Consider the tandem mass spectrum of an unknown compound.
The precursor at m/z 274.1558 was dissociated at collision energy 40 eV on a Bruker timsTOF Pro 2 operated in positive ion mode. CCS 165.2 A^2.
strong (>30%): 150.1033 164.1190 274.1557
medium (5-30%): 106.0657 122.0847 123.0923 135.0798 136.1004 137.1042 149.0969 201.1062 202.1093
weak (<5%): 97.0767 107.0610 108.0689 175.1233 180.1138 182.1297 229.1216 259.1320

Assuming [M+H]+, subtracting the adduct gives 274.1558 - 1.0073 = 273.1485 Da for the neutral.
13 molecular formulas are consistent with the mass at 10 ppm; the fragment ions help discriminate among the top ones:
C12H20FN3O3 -1.3 ppm, 84%
C15H19N3O2 +2.9 ppm, 85%
C10H20ClN7 +6.0 ppm, 80%
C8H16FN9O +8.6 ppm, 85%
C12H23N3O2S -9.4 ppm, 81%
Result: C15H19N3O2 (+2.9 ppm, RDBE 8). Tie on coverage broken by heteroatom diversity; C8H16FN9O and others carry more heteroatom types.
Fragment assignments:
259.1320 C14H17N3O2+, loss of a methyl radical (CH3)
164.1190 C9H14N3+, loss of C6H6O2
150.1033 C8H12N3+, loss of C7H8O2
123.0923 C7H11N2+, loss of C8H9NO2
122.0847 C7H10N2+, loss of C8H10NO2
108.0689 C6H8N2+, loss of C9H12NO2
106.0657 C7H8N+, loss of C8H12N2O2
Pieces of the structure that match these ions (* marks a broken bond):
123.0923 *c1cc(CC)nc(C)n1
122.0847 *c1cc(CC)nc(C)n1
Verdict: CCc1cc(N2CCOC(c3ccco3)C2)nc(C)n1 (formula C15H19N3O2).
